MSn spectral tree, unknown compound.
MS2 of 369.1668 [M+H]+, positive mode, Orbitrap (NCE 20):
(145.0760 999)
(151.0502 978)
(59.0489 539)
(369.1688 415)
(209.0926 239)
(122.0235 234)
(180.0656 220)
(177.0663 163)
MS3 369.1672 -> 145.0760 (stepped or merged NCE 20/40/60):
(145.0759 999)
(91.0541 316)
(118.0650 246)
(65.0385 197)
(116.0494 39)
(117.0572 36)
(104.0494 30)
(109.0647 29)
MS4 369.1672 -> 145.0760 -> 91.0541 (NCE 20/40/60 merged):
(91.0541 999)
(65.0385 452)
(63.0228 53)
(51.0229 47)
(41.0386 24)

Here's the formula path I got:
C18H21N6O3+ -(C9H12N4O3)-> C9H9N2+ -(C2H2N2)-> C7H7+
Q: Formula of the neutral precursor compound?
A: C18H20N6O3
Q: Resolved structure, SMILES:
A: COCCOc1cc(C(=O)NCc2nnnn2-c2ccc(C)cc2)ccn1
